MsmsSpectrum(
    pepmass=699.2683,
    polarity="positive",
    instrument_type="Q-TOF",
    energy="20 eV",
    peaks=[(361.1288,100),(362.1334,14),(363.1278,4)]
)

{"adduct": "[2M+Na]+", "formula": "C17H23ClN2O3", "fragments": "361.1288 C17H23ClN2NaO3+", "rdbe": "7"}
